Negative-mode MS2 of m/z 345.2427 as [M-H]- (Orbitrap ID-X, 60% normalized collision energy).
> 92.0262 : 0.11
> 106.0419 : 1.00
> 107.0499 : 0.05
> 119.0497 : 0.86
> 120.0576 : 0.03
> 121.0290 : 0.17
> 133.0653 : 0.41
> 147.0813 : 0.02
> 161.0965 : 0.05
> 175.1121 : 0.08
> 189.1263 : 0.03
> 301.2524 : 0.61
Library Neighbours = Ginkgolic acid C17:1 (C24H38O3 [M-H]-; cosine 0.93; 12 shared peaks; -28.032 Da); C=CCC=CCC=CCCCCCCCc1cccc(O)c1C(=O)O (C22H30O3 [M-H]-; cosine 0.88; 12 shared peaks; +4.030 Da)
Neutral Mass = 346.2508
Candidate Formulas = C20H36F2S (-1.7 ppm), C15H31FN6O2 (+2.1 ppm), C22H34O3 (-2.4 ppm), C15H34N6OS (-4.3 ppm); 7 CHNOPSFCl formulas within 5 ppm
Formula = C22H34O3
Neutral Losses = CO2 (carbon dioxide) to 301.2524
Rdbe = 6
Smiles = CCCCCCC=CCCCCCCCc1cccc(O)c1C(=O)O
Name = Ginkgolic acid
Main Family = Ginkgoaceae
